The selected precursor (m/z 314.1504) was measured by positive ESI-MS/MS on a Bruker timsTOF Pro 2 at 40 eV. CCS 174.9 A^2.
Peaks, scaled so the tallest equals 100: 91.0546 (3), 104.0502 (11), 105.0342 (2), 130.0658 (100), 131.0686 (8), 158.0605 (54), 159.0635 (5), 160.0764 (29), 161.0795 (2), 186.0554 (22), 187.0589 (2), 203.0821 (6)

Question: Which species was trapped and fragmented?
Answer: [M+H]+
Question: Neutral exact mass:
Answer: 313.1426
Question: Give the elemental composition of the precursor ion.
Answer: C17H20N3O3+
Question: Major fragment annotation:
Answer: 203.0821 C11H11N2O2+, 186.0554 C11H8NO2+, 160.0764 C10H10NO+, 158.0605 C10H8NO+, 130.0658 C9H8N+, 104.0502 C7H6N+
Question: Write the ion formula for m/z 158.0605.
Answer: C10H8NO+
Question: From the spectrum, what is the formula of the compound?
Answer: C17H19N3O3
Question: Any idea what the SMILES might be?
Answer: N(C(=O)c1oc(-c2ccccc2)nc1C)C1CCC(C(N)=O)C1
Question: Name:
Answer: rac-N-[(1R,3S)-3-carbamoylcyclopentyl]-4-methyl-2-phenyl-1,3-oxazole-5-carboxamide
